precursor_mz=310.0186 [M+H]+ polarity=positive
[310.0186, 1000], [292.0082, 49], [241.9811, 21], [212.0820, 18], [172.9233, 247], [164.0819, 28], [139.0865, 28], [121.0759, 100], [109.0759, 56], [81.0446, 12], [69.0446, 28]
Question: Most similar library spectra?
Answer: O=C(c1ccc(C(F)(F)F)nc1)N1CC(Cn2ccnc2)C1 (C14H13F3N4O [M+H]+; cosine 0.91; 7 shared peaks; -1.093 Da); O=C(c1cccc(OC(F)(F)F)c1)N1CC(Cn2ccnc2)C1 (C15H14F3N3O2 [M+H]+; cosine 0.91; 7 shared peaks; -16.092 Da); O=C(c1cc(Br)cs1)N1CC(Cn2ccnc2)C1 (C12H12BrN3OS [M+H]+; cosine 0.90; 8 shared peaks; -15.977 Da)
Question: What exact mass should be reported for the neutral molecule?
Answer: 309.0113
Question: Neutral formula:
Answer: C12H12BrN3O2
Question: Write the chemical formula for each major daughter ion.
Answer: 172.9233 C5H2BrO2+; 121.0759 C7H9N2+; 109.0759 C6H9N2+
Question: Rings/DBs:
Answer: 8
Question: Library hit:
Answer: 1-{[1-(5-bromofuran-2-carbonyl)azetidin-3-yl]methyl}-1H-imidazole
Question: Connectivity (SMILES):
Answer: O=C(c1ccc(Br)o1)N1CC(Cn2ccnc2)C1
Question: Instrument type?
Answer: Orbitrap ID-X
Question: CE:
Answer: NCE 20
